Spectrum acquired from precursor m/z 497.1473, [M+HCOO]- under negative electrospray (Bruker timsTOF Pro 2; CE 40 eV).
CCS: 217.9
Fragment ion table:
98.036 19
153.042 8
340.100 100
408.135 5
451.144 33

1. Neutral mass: 452.1494
2. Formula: C20H26Cl2N6O2
3. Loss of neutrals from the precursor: CH2O2 (formic acid from the adduct) to 451.144
4. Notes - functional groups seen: tertiary amine; urea; benzene ring; piperidine; pyrrolidine; aryl chloride
5. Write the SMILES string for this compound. c1cc(CN2CCC3(CCCN(C(=O)NCc4n[nH]c(=O)n4C)C3)C2)cc(Cl)c1Cl
